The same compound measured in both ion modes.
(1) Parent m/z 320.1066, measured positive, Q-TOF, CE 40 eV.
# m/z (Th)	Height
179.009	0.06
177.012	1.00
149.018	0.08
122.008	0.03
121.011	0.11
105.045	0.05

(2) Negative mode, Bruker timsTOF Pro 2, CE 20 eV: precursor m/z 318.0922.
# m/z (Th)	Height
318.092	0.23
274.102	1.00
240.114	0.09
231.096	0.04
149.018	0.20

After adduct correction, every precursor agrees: 319.0993 from 320.1066 as [M+H]+; 319.0995 from 318.0922 as [M-H]-.
Anyone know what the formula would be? C15H17N3O3S. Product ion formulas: from the [M+H]+ precursor, 177.012 C8H5N2OS+, 149.018 C7H5N2S+, 122.008 C6H4NS+. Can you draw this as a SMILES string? C(=O)(O)C1CC(C)CCN1C(=O)c1ccc(-c2cc[nH]n2)s1.
